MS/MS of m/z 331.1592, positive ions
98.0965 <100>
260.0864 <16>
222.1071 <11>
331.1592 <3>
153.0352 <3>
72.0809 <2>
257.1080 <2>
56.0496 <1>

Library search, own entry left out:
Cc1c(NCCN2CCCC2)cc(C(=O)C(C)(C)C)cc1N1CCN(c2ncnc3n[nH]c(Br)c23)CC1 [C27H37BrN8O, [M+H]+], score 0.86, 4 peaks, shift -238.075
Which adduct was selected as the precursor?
[M+H]+
Which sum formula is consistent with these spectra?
C17H22N4OS
What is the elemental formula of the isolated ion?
C17H23N4OS+
Detected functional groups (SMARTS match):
tertiary amine, thioether, benzene ring, pyrrolidine
Give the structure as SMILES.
Cc1ccccc1Cc1n[nH]c(SCCN2CCCC2)nc1=O
Which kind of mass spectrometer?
Orbitrap ID-X
Energy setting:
NCE 30%
